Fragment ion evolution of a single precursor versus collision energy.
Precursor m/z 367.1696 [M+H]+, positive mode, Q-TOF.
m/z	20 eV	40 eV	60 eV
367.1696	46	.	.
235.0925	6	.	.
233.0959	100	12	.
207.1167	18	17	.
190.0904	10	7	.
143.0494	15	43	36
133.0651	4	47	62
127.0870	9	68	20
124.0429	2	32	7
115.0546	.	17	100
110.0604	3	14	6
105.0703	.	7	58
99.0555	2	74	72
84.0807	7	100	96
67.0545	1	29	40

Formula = C18H26N2O4S
Smiles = CCCS(=O)(=O)NC1CCN(C(=O)C2(O)Cc3ccccc3C2)CC1
Name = N-[1-(2-hydroxy-2,3-dihydro-1H-indene-2-carbonyl)piperidin-4-yl]propane-1-sulfonamide
